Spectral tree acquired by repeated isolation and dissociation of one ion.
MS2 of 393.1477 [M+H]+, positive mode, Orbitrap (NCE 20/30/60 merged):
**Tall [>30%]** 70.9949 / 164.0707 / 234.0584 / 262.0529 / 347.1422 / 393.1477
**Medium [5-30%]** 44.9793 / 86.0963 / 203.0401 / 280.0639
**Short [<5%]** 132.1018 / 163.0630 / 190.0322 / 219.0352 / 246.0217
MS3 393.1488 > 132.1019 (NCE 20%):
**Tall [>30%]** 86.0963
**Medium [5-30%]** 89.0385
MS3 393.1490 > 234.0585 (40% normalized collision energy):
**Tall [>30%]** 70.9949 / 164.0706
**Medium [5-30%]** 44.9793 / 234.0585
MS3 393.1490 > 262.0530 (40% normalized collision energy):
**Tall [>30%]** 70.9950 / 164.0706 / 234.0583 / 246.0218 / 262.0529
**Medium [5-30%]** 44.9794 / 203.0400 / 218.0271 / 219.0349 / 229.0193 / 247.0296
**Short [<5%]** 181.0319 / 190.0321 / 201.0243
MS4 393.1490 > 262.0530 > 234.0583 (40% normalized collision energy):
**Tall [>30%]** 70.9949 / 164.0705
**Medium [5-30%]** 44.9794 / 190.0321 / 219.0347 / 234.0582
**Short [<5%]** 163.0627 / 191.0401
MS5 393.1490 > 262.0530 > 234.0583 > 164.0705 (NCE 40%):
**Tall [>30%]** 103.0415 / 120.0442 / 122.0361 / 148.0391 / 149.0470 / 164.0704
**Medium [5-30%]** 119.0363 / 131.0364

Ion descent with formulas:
C19H25N2O5S+ -(C13H11NO3S)-> C6H14NO2+
C19H25N2O5S+ -(C7H13NO3)-> C12H12NO2S+
C19H25N2O5S+ -(C6H13NO2)-> C13H12NO3S+ -(CO)-> C12H12NO2S+
1. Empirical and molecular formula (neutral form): C19H24N2O5S
2. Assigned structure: COc1cccc(-c2nc(CC(=O)NC(CC(C)C)C(=O)O)cs2)c1OC
